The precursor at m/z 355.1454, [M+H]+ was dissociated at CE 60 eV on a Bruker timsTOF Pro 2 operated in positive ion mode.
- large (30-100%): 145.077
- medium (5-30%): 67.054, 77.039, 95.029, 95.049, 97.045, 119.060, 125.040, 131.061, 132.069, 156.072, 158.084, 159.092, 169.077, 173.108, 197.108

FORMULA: C20H19FN2O3
FRAGMENTS: 145.077 C9H9N2+; 132.069 C8H8N2+; 131.061 C8H7N2+; 97.045 C6H6F+; 95.029 C6H4F+
SMILES: O=C(COc1ccccc1F)N1c2ccccc2NC(=O)C12CCCC2
